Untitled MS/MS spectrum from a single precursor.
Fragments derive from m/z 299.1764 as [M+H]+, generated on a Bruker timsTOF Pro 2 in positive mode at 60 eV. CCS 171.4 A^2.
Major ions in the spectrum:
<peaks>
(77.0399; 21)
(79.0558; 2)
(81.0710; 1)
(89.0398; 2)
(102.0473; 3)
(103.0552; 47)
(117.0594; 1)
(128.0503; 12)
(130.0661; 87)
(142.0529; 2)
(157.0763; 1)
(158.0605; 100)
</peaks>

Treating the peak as [M+H]+ leaves a neutral of 299.1764 - 1.0073 = 298.1691 Da.
Note: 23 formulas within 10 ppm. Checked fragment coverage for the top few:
C11H22N8S +1.0 ppm, 59%
C18H22N2O2 +3.3 ppm, 100%
C8H20F2N8O2 +4.7 ppm, 78%
C11H19FN8O +8.5 ppm, 60%
C13H20F2N6 -8.8 ppm, 60%
Highest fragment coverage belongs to C18H22N2O2, which deviates by +3.3 ppm and has RDBE 9.
Subformula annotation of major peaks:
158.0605 C10H8NO+, loss of C8H15NO
130.0661 C9H8N+, loss of C9H15NO2; indolylmethyl (quinolinium)
128.0503 C9H6N+, loss of C9H17NO2
77.0399 C6H5+, loss of C12H18N2O2; phenyl
Fragment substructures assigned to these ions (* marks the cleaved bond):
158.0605 *C(=O)c1cn(C)c2ccccc12
130.0661 *c1cn(C)c2ccccc12
128.0503 *c1cn(C)c2ccccc12
The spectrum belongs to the C18H22N2O2 compound Cn1cc(C(=O)N2CCOCC2C2CCC2)c2ccccc21.
